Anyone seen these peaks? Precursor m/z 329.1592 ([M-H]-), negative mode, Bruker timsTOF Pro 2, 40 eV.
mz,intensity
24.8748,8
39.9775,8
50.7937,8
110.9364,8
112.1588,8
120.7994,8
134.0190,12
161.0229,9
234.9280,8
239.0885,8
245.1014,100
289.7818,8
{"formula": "C15H21F3N4O", "fragments": "245.1014 C10H12F3N4-, 239.0885 C11H11F2N3O-", "smiles": "C1CN(C(=O)CC(C)C)CCC1Nc1ccc(C(F)(F)F)nn1"}
